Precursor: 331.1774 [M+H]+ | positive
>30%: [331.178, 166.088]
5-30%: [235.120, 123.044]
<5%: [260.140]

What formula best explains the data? C17H22N4O3. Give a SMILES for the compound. CCc1ccc(C(=O)N2CCOC(c3ccnc(N(C)C)n3)C2)o1. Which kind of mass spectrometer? Bruker timsTOF Pro 2. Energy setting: 20 eV. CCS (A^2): 181.3.
